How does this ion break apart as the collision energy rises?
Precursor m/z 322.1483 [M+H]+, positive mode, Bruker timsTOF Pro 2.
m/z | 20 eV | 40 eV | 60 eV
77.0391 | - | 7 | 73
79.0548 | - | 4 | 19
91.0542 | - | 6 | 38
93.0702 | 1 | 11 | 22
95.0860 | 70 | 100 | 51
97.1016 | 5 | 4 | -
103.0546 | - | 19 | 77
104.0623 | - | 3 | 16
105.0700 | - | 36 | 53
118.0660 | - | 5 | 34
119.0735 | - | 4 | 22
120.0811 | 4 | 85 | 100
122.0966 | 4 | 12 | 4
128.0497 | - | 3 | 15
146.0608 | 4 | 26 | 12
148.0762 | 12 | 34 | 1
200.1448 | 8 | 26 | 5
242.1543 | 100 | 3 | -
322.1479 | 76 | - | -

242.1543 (C16H20NO+) rules the low-energy spectrum, and 120.0811 (C8H10N+) rules the high-energy one.
1. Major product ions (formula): 242.1543 C16H20NO+; 200.1448 C14H18N+; 148.0762 C9H10NO+; 146.0608 C9H8NO+; 128.0497 C9H6N+; 122.0966 C8H12N+; 120.0811 C8H10N+; 119.0735 C8H9N+
2. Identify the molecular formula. C17H23NO3S
3. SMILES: Cc1c(CS(C)(=O)=O)cccc1NC(=O)CC1=CCCCC1
